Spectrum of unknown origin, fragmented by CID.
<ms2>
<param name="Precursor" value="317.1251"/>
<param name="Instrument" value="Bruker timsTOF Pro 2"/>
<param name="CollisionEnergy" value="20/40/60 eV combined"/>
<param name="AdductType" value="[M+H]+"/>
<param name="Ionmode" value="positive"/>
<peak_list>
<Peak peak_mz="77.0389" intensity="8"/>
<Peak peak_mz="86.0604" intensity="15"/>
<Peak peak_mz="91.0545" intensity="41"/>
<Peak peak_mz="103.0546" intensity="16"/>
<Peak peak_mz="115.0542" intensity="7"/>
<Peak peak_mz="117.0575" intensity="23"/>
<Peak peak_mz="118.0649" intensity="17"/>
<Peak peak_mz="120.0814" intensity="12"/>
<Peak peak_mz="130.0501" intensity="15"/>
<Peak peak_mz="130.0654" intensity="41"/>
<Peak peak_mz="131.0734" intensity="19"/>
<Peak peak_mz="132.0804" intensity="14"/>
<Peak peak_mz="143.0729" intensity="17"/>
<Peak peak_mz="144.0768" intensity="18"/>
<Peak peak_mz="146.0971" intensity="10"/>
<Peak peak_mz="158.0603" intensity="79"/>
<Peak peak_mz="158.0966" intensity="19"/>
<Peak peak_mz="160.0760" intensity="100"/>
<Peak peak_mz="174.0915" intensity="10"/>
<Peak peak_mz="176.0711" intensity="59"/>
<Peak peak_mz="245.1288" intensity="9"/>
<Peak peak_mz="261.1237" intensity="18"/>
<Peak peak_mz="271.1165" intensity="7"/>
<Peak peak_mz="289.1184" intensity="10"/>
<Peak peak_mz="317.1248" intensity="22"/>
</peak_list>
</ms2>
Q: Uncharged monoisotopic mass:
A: 316.1172
Q: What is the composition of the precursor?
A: C15H17N4O4+
Q: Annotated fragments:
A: 130.0501 C5H8NO3+; 91.0545 C7H7+; 86.0604 C4H8NO+; 77.0389 C6H5+
Q: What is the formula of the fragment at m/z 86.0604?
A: C4H8NO+
Q: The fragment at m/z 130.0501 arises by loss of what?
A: C10H9N3O
Q: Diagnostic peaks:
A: 77.0389 = phenyl
Q: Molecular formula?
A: C15H16N4O4
Q: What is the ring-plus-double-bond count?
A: 10
Q: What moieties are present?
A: carboxylic acid, amide, benzene ring, morpholine
Q: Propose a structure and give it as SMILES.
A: Cc1cccc(-n2cc(C(=O)N3CCOC(C(=O)O)C3)nn2)c1
Q: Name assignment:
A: 4-[1-(3-methylphenyl)-1H-1,2,3-triazole-4-carbonyl]morpholine-2-carboxylic acid
